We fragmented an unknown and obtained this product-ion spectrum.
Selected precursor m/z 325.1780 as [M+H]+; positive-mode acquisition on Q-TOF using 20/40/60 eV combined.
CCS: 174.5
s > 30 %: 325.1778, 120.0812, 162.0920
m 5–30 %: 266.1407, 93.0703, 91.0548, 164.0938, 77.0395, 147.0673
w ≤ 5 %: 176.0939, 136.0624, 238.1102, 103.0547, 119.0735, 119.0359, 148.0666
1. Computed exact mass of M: 324.1699
2. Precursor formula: C17H21N6O+
3. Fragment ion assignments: 266.1407 C15H16N5+, 162.0920 C10H12NO+, 120.0812 C8H10N+
4. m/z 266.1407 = C15H16N5+
5. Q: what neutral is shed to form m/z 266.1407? C2H5NO
6. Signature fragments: 136.0624 = protonated adenine; 91.0548 = benzyl/tropylium; 77.0395 = phenyl
7. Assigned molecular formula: C17H20N6O
8. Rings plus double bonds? 11
9. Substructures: amide, aniline nitrogen, benzene ring, imidazole, pyrimidine
10. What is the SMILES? CCn1cnc2c(NCc3ccc(CNC(C)=O)cc3)ncnc21
